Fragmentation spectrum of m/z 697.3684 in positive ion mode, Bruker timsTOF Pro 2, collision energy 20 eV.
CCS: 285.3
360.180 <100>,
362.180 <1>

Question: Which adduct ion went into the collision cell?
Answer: [2M+Na]+
Question: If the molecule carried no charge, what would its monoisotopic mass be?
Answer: 337.1903
Question: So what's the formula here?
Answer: C19H23N5O
Question: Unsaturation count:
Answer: 11
